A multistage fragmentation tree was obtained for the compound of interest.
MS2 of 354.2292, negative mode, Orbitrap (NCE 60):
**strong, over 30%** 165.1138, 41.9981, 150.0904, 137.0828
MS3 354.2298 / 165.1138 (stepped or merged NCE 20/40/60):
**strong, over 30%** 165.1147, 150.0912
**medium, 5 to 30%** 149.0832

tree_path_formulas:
C20H28N5O-, minus C12H15NO gives C8H13N4-
Q: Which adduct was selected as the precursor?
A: [M-H]-
Q: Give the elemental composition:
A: C20H29N5O
Q: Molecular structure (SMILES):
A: Cc1ccc(C(C)(C)C(=O)N2CCC(c3nc(N(C)C)n[nH]3)CC2)cc1
